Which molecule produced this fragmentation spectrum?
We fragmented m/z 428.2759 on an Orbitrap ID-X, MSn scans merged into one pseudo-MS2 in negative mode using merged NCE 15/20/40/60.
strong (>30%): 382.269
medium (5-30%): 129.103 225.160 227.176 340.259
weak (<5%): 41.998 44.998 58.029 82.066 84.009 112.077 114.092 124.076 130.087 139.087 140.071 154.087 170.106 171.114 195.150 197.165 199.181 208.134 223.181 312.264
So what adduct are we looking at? [M+HCOO]-. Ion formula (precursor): C21H38N3O6-. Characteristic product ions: 41.998 = cyanate. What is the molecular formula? C20H37N3O4. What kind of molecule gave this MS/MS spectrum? Organic acids and derivatives > Carboxylic acids and derivatives > Amino acids, peptides, and analogues. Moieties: amide; aldehyde. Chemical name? Calpain inhibitor I. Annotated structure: C(CC)CC(C=O)NC(=O)C(CC(C)C)NC(=O)C(CC(C)C)NC(C)=O.
